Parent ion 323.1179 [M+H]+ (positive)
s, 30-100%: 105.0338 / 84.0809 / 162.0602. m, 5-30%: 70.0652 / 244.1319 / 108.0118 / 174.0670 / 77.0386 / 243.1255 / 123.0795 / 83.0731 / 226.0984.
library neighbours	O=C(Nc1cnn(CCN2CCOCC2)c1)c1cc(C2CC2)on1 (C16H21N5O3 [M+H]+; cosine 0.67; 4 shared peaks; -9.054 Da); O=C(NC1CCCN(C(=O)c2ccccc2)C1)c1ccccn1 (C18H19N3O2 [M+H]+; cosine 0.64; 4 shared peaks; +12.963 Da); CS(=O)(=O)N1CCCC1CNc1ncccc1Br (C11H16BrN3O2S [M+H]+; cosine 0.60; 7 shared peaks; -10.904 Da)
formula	C14H18N4O3S
smiles	CS(=O)(=O)N1CCCC1CNc1noc(-c2ccccc2)n1
instrument	Bruker timsTOF Pro 2
collision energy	40 eV
ccs	169.2
